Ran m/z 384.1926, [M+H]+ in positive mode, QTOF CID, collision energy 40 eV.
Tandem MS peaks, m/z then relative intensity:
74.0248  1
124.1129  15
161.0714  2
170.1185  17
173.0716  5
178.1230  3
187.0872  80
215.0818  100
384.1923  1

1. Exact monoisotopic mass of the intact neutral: 383.1845
2. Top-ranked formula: C21H25N3O4
3. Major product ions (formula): 215.0818 C12H11N2O2+, 187.0872 C11H11N2O+, 173.0716 C10H9N2O+, 170.1185 C9H16NO2+, 124.1129 C8H14N+
4. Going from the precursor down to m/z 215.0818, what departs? C9H15NO2
5. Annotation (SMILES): O=C(O)C1CC2CCCCC2N1C(=O)CCCc1nc2ccccc2c(=O)[nH]1
